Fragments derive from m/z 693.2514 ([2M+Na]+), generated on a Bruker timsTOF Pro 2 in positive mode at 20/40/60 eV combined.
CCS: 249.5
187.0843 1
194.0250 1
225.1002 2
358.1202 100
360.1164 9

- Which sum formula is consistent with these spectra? C16H21N3O3S
- Formula, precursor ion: C32H42N6NaO6S2+
- Please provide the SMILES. CCC(=O)N1CSCC1C(=O)Nc1cc(NC(C)=O)ccc1C
